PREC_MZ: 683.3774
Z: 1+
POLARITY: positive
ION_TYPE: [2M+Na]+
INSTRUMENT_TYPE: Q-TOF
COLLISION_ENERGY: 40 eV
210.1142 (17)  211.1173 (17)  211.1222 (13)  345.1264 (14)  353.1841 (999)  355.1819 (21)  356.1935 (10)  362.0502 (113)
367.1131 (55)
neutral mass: 330.1943
precursor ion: C38H52N4NaO6+
fragments: 353.1841 C19H26N2NaO3+
formula: C19H26N2O3
rdbe: 8
groups: amide, benzene ring
smiles: CCN(CC(=O)Nc1c(C)cccc1C)C(=O)C1CC2CCC1O2
name: N-(2,6-dimethylphenyl)-2-(N-ethyl-1-{7-oxabicyclo[2.2.1]heptan-2-yl}formamido)acetamide
